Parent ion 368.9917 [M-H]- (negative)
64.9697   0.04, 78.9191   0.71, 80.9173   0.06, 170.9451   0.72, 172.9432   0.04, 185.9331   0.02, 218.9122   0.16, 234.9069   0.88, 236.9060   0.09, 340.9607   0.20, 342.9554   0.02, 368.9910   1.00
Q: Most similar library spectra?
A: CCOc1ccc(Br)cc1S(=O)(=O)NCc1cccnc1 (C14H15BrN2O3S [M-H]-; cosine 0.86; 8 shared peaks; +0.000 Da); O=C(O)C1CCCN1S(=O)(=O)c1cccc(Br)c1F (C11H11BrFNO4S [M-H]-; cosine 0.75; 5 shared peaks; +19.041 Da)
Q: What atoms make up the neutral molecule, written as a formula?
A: C14H15BrN2O3S
Q: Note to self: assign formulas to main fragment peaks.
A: 234.9069 C6H4BrO3S-; 170.9451 C6H4BrO-; 78.9191 Br-
Q: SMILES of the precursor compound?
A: CCOc1ccc(Br)cc1S(=O)(=O)NCc1ccncc1
Q: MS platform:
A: Bruker timsTOF Pro 2
Q: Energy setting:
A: stepped 20/40/60 eV
Q: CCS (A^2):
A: 173.7
